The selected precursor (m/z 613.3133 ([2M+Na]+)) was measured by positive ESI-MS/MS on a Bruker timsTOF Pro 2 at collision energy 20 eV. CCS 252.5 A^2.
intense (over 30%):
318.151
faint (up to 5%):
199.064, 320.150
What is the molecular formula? C16H25NO2S. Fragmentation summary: 318.151 C16H25NNaO2S+.
